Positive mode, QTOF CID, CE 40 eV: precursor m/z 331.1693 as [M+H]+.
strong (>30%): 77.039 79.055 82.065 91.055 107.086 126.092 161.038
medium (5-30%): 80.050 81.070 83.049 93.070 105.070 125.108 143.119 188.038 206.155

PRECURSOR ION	C15H27N2O4S+
FRAGMENTS	126.092 C7H12NO+, 107.086 C8H11+, 91.055 C7H7+, 82.065 C5H8N+, 79.055 C6H7+
FORMULA	C15H26N2O4S
GROUPS	amide; sulfonamide; piperidine
SMILES	NC(=O)CC1CCN(S(=O)(=O)CC2CCC(C3CC3)O2)CC1
